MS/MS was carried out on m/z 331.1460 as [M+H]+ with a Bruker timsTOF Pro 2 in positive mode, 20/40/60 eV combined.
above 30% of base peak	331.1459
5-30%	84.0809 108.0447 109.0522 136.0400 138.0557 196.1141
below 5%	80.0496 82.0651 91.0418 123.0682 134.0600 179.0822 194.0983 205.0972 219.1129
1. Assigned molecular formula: C18H19FN2O3
2. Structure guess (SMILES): Cc1cc(=O)[nH]cc1C(=O)N1CCC(Oc2ccccc2F)CC1
